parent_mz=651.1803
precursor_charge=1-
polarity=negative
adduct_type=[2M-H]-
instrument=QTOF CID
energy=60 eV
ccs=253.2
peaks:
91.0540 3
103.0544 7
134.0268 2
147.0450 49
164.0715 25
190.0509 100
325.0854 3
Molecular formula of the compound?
C14H18N2O5S
State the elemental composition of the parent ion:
C28H35N4O10S2-
Which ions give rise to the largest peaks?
190.0509 C10H8NO3-, 164.0715 C9H10NO2-, 147.0450 C9H7O2-, 103.0544 C8H7-
What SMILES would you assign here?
O=C(O)C(Cc1ccccc1)NC(=O)N1CCS(=O)(=O)CC1
